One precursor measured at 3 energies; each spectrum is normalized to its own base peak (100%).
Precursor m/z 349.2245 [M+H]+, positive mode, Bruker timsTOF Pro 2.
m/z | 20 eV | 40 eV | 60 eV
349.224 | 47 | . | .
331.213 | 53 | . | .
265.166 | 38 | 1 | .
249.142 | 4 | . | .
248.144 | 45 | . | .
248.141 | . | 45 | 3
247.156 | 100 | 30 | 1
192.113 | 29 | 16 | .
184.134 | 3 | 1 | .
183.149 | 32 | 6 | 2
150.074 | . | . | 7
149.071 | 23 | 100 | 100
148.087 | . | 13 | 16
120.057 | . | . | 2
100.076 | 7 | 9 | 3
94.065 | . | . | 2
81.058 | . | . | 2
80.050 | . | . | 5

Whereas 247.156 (C13H19N4O+) is the most intense fragment under gentle conditions, 149.071 (C8H9N2O+) prevails under harsh ones.
Question: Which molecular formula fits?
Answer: C18H28N4O3
Question: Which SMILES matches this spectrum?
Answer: Cn1nc(C(=O)N2CCOCC2CNC(=O)CCCC)cc1C1CC1
